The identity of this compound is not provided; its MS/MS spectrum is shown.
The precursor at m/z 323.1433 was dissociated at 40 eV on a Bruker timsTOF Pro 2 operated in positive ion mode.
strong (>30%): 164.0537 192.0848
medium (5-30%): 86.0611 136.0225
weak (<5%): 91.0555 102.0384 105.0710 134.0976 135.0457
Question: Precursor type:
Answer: [M+H]+
Question: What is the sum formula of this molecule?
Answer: C16H22N2O3S
Question: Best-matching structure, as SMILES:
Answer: c1ccccc1C(C(=O)OCC(=O)NCC)N1CCSCC1
Question: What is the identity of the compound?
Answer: (ethylcarbamoyl)methyl 2-phenyl-2-(thiomorpholin-4-yl)acetate
